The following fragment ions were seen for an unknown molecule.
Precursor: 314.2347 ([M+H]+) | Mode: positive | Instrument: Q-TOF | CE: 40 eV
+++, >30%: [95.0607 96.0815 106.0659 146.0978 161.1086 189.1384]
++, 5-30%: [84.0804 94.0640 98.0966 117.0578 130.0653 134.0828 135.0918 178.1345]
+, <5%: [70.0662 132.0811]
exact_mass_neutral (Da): 313.2266
What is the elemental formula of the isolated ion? C18H28N5+
Major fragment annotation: 189.1384 C12H17N2+; 161.1086 C10H13N2+; 106.0659 C7H8N+; 96.0815 C6H10N+; 95.0607 C5H7N2+
Fragment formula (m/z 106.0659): C7H8N+
Lost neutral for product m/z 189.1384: C6H11N3
Diagnostic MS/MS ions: 84.0804 = tetrahydropyridinium (piperidine type)
What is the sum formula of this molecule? C18H27N5
Rings/DBs: 8
Detected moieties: tertiary amine, pyridine, piperidine, imidazole
Putative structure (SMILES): CN(Cc1nccn1C)C1CCN(CCc2ccccn2)CC1
